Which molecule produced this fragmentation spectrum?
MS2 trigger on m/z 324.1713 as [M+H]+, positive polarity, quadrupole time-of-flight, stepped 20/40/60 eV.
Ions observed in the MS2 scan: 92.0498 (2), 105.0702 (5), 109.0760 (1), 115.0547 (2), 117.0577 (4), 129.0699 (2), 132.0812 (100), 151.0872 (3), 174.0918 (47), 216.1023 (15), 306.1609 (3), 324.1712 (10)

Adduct [M+H]+ -> M = 324.1713 - 1.0073 = 323.1640 Da
Taking C19H21N3O2 from the 28 candidates at 10 ppm (+2.0 ppm error, RDBE 11).
Fragment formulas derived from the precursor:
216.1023 C13H14NO2+, loss of C6H8N2
174.0918 C11H12NO+, loss of C8H10N2O
151.0872 C8H11N2O+, loss of C11H11NO
132.0812 C9H10N+, loss of C10H12N2O2
117.0577 C8H7N+, loss of C11H15N2O2
105.0702 C8H9+, loss of C11H13N3O2
Fragments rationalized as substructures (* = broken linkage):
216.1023 *C(=O)CC1c2ccccc2CCN1C(C)=O
174.0918 *C1c2ccccc2CCN1C(C)=O
151.0872 *CC(=O)NCc1ccccn1
132.0812 *C1c2ccccc2CCN1*
Pretty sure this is CC(=O)N1CCc2ccccc2C1CC(=O)NCc1ccccn1 - formula checks out as C19H21N3O2.
